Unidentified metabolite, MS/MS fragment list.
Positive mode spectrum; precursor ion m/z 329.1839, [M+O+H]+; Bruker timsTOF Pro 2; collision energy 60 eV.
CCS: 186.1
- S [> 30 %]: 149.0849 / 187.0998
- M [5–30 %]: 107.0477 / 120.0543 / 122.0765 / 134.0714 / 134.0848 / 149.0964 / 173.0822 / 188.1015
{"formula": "C15H20N8", "smiles": "c1c(C)nc2ccc(NC3CCN(Cc4cnnn4C)C3)nn12"}
